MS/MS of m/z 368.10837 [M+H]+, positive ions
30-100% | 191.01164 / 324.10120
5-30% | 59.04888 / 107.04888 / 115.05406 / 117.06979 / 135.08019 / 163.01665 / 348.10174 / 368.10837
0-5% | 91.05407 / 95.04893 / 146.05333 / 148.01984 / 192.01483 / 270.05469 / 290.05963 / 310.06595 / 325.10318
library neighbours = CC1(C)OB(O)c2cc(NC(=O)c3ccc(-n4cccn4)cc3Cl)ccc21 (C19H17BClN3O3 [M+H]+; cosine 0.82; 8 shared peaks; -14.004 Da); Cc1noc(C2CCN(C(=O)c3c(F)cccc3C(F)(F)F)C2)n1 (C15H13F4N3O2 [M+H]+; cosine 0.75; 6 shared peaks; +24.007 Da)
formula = C17H14BF4NO3
fragments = 191.01164 C8H3F4O+; 135.08019 C9H11O+; 59.04888 C3H7O+
class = Trifluoromethylbenzenes
smiles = CC1(C)OB(O)c2cc(NC(=O)c3ccc(F)cc3C(F)(F)F)ccc21
name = Acoziborole
instrument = Orbitrap ID-X
collision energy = NCE 20/30/60 merged
